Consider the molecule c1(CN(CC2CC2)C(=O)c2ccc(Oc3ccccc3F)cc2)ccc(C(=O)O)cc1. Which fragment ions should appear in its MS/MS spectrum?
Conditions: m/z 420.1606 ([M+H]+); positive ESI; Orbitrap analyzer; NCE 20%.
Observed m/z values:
215.0508 = 100 "C13H8FO2+" / 420.1614 = 34 "C25H23FNO4+" / 135.0442 = 21 "C8H7O2+" / 188.1074 = 4 "C12H14NO+" / 286.1251 = 2 "C17H17FNO2+" / 366.1144 = 2 "C21H17FNO4+"
